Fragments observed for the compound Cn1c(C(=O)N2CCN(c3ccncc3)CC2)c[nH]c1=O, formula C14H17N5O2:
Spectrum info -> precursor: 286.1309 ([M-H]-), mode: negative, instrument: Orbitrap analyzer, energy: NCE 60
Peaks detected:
peakList <- data.frame(productMz = c(97.0402, 41.9981, 93.0453, 108.0324, 82.0168, 110.0117, 123.0561, 69.0453, 96.0323, 107.0615),
  ab = c(100, 57, 48, 11, 10, 5, 5, 4, 4, 3))
